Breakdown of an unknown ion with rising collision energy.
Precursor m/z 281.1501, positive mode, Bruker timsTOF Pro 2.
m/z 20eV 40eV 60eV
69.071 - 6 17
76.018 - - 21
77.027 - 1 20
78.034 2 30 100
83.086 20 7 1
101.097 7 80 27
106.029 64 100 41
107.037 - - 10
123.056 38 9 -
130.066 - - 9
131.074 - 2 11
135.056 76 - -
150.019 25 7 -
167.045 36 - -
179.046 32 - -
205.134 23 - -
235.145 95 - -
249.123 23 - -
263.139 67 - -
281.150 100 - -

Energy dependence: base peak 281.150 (C14H21N2O4+) at low CE -> 78.034 (C5H4N+) at high CE.
adduct: [M+H]+
fragments: 263.139 C14H19N2O3+; 249.123 C13H17N2O3+; 235.145 C13H19N2O2+; 205.134 C12H17N2O+; 179.046 C8H7N2O3+; 167.045 C7H7N2O3+; 150.019 C7H4NO3+; 135.056 C7H7N2O+
formula: C14H20N2O4
smiles: COC(CNC(=O)c1ccnc(C(=O)O)c1)C(C)(C)C
